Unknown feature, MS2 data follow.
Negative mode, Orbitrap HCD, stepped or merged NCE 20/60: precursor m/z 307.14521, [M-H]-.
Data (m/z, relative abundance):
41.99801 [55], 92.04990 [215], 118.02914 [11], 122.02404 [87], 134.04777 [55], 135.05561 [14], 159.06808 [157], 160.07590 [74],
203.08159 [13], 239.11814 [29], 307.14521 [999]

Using [M-H]-, the arithmetic 307.14521 + 1.0073 gives 308.1525 Da for M.
Mass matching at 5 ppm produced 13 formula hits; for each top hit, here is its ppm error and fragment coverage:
C19H20N2O2 0.0 ppm, 100%
C10H22FN6O2P -0.3 ppm, 88%
C9H18F2N8O2 +1.3 ppm, 98%
C16H21FN2O3 -3.7 ppm, 96%
Preferred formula C19H20N2O2 -- 0.0 ppm, RDBE 11, strongest fragment support.
Can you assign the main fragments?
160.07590 C10H10NO-, loss of C9H9NO
159.06808 C10H9NO-, loss of C9H10NO
134.04777 C7H6N2O-, loss of C12H13O
92.04990 C6H6N-, loss of C13H13NO2
41.99801 CNO-, loss of C18H19NO; cyanate
Fragments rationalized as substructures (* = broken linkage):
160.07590 *c1ccc(NC(=O)C2CC2)cc1
159.06808 *c1ccc(NC(=O)C2CC2)cc1
134.04777 *NC(=O)c1ccc(N*)cc1
92.04990 *Nc1ccc(*)cc1
All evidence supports C19H20N2O2 with the connectivity CC(NC(=O)c1ccc(NC(=O)C2CC2)cc1)c1ccccc1.
